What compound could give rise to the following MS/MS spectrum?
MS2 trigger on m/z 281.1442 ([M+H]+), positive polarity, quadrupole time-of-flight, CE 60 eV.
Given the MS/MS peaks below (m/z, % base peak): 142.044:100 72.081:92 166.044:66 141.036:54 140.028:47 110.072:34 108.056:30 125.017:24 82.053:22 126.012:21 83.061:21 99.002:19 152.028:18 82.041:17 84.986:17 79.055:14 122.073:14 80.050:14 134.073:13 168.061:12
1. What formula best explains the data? C13H20N4OS
2. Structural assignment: CCNC(=O)C(C)Sc1nnc(C2CC2)n1C1CC1
3. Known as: 2-[(4,5-dicyclopropyl-4H-1,2,4-triazol-3-yl)sulfanyl]-N-ethylpropanamide
